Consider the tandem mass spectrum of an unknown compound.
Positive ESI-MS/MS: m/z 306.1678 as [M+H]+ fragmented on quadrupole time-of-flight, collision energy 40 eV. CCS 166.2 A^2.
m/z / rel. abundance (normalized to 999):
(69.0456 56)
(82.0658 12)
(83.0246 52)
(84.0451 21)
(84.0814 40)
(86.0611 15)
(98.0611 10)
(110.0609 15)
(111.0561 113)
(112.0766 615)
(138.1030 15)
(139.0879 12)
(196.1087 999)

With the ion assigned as [M+H]+, the free molecule has mass 306.1678 - 1.0073 = 305.1605.
Only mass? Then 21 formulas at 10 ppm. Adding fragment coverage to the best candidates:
C13H19N7O2 +1.6 ppm, 100%
C10H20FN7O3 -2.1 ppm, 100%
C11H24N5O3P -3.8 ppm, 100%
C17H23NO4 -7.2 ppm, 88%
C10H23N7O2S -9.4 ppm, 100%
Candidate C13H19N7O2 preferred (+1.6 ppm, RDBE 8); candidates such as C10H20FN7O3 achieve the same coverage only with more heteroatom kinds.
Fragment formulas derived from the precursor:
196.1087 C9H14N3O2+, loss of C4H6N4
112.0766 C6H10NO+, loss of C7H10N6O
111.0561 C5H7N2O+, loss of C8H13N5O
84.0814 C5H10N+, loss of C8H10N6O2
83.0246 C3H3N2O+, loss of C10H17N5O
69.0456 C3H5N2+, loss of C10H15N5O2
Cleaved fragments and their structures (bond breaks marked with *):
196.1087 *CN1CC(C)OC(c2nc(C)no2)C1
112.0766 *CN1CC(*)OC(C)C1
111.0561 *CC(*)c1nc(C)no1
83.0246 *c1nc(C)no1
Spectrum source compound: Cc1noc(C2CN(Cc3nnnn3C3CC3)CC(C)O2)n1, C13H19N7O2.
